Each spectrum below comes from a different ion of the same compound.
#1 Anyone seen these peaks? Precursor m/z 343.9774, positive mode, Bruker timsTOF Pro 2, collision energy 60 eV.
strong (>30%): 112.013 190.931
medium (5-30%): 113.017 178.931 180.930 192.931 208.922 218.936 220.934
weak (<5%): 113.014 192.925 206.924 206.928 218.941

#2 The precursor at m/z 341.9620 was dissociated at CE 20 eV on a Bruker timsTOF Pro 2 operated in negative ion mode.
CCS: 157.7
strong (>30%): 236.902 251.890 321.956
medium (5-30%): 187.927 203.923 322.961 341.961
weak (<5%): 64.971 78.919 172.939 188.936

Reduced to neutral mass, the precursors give 342.9701 from 343.9774 as [M+H]+, 342.9693 from 341.9620 as [M-H]-.
FORMULA	C10H12BrF2NO3S
FRAGMENTS	from the [M+H]+ precursor, 190.931 C6H2BrF2+, 112.013 C6H2F2+
NAME	3-bromo-2,4-difluoro-N-[(2R)-1-hydroxybutan-2-yl]benzene-1-sulfonamide
SMILES	C(CC)(CO)NS(=O)(=O)c1ccc(F)c(Br)c1F
